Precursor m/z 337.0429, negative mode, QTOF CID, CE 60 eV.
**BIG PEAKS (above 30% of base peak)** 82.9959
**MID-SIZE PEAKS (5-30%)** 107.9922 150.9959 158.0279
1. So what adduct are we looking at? [M-H]-
2. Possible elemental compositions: C13H14N4O3S2 (-1.6 ppm), C7H11ClF4N6O3 (-4.6 ppm), C20H15ClOS (-9.0 ppm); 126 CHNOPSFCl formulas within 10 ppm
3. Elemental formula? C13H14N4O3S2
4. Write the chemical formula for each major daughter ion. 158.0279 C6H8NO2S-; 150.9959 C6H3N2OS-; 82.9959 C4H3S-
5. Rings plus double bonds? 9
6. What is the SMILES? N#CC1CCC(S(=O)(=O)NCc2noc(-c3cccs3)n2)C1
